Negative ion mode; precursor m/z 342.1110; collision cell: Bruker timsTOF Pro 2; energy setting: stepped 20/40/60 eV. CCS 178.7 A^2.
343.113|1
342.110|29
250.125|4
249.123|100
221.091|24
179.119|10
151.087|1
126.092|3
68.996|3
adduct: [M-H]-
neutral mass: 343.1177
formula: C12H20F3N3O3S
fragments: 249.123 C11H16F3N2O-, 221.091 C9H12F3N2O-, 179.119 C10H15N2O-
smiles: CNS(=O)(=O)N1CCC(C(=O)NC2(C(F)(F)F)CCC2)CC1
